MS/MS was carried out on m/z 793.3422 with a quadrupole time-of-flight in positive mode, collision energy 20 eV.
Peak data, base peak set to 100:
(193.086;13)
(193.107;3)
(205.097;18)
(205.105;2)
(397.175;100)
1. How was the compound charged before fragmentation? [2M+H]+
2. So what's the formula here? C22H24N2O5
3. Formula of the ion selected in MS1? C44H49N4O10+
4. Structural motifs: ester; amide; methoxy; benzene ring
5. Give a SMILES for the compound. c1cc(C(CC(=O)OC)NC(=O)c2ccc3c(c2)CCN3C(C)=O)ccc1OC
6. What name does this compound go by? methyl 3-[(1-acetyl-2,3-dihydro-1H-indol-5-yl)formamido]-3-(4-methoxyphenyl)propanoate
